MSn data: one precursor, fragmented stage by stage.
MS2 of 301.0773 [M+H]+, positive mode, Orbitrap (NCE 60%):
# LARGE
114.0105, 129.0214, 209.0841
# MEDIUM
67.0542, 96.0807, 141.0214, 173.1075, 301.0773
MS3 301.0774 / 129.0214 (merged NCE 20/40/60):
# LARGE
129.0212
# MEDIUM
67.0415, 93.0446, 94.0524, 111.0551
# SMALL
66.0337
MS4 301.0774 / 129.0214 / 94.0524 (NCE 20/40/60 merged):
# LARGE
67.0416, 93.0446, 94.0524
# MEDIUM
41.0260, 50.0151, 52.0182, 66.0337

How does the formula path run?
C13H18ClN2O2S+, minus C8H12O2S gives C5H6ClN2+, minus Cl gives C5H6N2+
formula	C13H17ClN2O2S
smiles	O=S1(=O)CCC2(CCCN(c3ccncc3Cl)C2)C1
